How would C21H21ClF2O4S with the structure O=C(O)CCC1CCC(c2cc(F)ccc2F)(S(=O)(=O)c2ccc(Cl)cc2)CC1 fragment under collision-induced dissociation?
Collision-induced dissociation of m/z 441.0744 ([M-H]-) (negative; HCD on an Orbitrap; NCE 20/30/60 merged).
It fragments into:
   ProductMz       Height
=========================
    111.0004           26
    113.0205            8
    126.9955            3
    155.9887            5
    174.9625          100
    247.0934            3
    265.1038           25
    295.1193            2
    351.0541            3
    405.0962           12
    441.0729           50
